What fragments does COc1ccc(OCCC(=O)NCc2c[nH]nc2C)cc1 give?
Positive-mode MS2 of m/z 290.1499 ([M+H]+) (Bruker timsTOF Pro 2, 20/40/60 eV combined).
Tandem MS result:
-----
77.0395;2%
83.0616;17%
95.0615;100%
109.0658;2%
137.0606;7%
179.0712;12%
290.1507;2%
-----
CCS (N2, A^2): 160.7
